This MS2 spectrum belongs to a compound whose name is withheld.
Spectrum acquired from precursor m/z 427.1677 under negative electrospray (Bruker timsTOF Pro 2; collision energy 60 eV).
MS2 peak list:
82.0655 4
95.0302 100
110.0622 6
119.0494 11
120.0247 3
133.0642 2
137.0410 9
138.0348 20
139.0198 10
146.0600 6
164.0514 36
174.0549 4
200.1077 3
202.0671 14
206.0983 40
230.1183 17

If [M+HCOO]- is correct, the neutral compound is 427.1677 - 44.9982 = 382.1695 Da.
Formula: C22H23FN2O3, +0.6 ppm, RDBE 12 (one of 91 candidates at 10 ppm).
Can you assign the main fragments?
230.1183 C14H16NO2-, loss of C9H8FNO3
206.0983 C12H13FNO-, loss of C11H11NO4
202.0671 C12H9FNO-, loss of C11H15NO4
164.0514 C9H7FNO-, loss of C14H17NO4
138.0348 C10H4N-, loss of C13H20FNO5
119.0494 C8H7O-, loss of C15H17FN2O4
95.0302 C6H4F-, loss of C17H20N2O5
Substructures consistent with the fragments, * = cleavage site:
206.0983 *C1CCCN(C(=O)c2ccc(F)cc2)C1
119.0494 *c1ccc2c(c1)COC2
95.0302 *c1ccc(F)cc1
ID: C1CCC(C(=O)NCc2ccc3c(c2)COC3)CN1C(=O)c1ccc(F)cc1  FORMULA: C22H23FN2O3
